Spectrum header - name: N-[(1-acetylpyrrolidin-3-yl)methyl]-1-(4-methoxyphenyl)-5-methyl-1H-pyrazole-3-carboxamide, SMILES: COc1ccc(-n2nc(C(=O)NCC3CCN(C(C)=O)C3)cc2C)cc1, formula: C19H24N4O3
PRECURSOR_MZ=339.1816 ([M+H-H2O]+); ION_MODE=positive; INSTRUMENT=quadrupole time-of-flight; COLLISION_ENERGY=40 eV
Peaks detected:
82.0290 (388, C4H4NO+), 110.0240 (214), 130.0652 (143), 157.0765 (110, C10H9N2+), 159.0918 (60, C10H11N2+), 174.1030 (253, C10H12N3+), 175.0872 (214, C10H11N2O+), 184.0873 (164, C11H10N3+), 186.1031 (200, C11H12N3+), 198.1024 (83, C12H12N3+), 200.0824 (999, C11H10N3O+), 227.1301 (141), 230.1648 (125, C14H20N3+), 240.1494 (115, C15H18N3+), 242.0933 (68, C13H12N3O2+), 242.1660 (73, C15H20N3+), 256.1450 (740, C15H18N3O+), 283.1194 (432, C15H15N4O2+), 323.1503 (166, C18H19N4O2+), 339.1830 (142, C19H23N4O2+)
Ion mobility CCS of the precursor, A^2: 187.5
